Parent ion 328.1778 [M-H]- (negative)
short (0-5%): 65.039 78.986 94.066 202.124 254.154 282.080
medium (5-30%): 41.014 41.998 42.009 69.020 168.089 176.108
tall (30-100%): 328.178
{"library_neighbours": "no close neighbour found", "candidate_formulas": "C13H28FNO7 (+0.3 ppm), C17H23N5O2 (-0.3 ppm), C17H31NOS2 (+1.1 ppm), C14H27ClF3N3 (+1.6 ppm), C12H26F3N5S (-3.1 ppm); 13 CHNOPSFCl formulas within 5 ppm", "formula": "C17H23N5O2", "fragments": "176.108 C11H14NO-, 168.089 C6H10N5O-, 41.998 CNO-", "smiles": "CCC(CC(=O)N1CCC(O)(c2nn[nH]n2)CC1)c1ccccc1", "instrument": "Orbitrap ID-X, MSn scans merged into one pseudo-MS2", "collision_energy": "merged NCE 20/30/40/45/60"}
